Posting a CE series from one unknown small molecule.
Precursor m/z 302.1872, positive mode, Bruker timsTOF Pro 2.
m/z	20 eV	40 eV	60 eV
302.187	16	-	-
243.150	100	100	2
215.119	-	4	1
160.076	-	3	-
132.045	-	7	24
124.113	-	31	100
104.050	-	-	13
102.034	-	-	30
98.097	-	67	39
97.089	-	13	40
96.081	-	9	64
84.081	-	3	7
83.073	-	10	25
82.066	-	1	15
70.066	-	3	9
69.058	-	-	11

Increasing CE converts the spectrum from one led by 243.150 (C15H19N2O+) to one led by 124.113 (C8H14N+).
State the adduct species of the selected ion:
[M+H]+
Best-fit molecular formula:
C17H23N3O2
Any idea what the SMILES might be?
N#Cc1cccc(OCCCN2CCCCC2CC(N)=O)c1
